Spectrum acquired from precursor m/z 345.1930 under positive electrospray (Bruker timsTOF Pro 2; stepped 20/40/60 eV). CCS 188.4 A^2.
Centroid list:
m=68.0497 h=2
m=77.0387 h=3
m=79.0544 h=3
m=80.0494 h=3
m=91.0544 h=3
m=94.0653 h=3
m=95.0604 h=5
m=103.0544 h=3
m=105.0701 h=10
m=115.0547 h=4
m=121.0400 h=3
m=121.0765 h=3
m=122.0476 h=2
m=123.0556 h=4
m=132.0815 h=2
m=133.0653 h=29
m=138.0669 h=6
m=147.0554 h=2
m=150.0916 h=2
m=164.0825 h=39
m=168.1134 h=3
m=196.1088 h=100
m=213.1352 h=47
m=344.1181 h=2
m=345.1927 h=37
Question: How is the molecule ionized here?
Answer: [M+H]+
Question: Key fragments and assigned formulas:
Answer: 213.1352 C9H17N4O2+, 196.1088 C9H14N3O2+, 164.0825 C8H10N3O+
Question: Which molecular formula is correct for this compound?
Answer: C18H24N4O3
Question: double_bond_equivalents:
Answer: 9
Question: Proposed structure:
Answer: COCCn1nc(C)c(NC(=O)NC2c3ccccc3CC2O)c1C
Question: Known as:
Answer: 1-[(1S,2R)-2-hydroxy-2,3-dihydro-1H-inden-1-yl]-3-[1-(2-methoxyethyl)-3,5-dimethyl-1H-pyrazol-4-yl]urea
